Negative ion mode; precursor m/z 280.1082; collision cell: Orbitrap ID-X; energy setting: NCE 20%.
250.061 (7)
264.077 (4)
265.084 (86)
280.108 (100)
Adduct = [M-H]-
Formula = C16H15N3O2
Precursor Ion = C16H14N3O2-
Fragments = 265.084 C15H11N3O2-; 264.077 C15H10N3O2-; 250.061 C14H8N3O2-
Neutral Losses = CH3 (a methyl radical) to 265.084
Smiles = c1(OC)cc2c(Nc3ccccc3)ncnc2cc1OC
